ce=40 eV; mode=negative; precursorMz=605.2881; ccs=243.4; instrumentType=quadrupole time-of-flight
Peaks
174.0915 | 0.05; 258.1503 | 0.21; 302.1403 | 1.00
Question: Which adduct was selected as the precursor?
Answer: [2M-H]-
Question: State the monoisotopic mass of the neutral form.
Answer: 303.1471
Question: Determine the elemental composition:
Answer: C17H21NO4
Question: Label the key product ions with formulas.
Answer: 302.1403 C17H20NO4-; 258.1503 C16H20NO2-; 174.0915 C11H12NO-
Question: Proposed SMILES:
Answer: COC1(C(=O)O)CCN(C(=O)C2CCc3ccccc3C2)C1
